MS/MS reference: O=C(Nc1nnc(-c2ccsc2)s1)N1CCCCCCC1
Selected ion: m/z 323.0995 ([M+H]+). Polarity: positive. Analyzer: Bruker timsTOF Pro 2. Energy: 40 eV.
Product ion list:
84.0815  0.03 [C5H10N+]
95.0863  0.03 [C7H11+]
97.1013  0.03 [C7H13+]
108.9985  0.02
110.0063  0.06
112.1124  0.09 [C7H14N+]
114.1283  0.04 [C7H16N+]
140.1074  0.22 [C8H14NO+]
166.9734  0.02 [C6H3N2S2+]
209.9794  1.00 [C7H4N3OS2+]
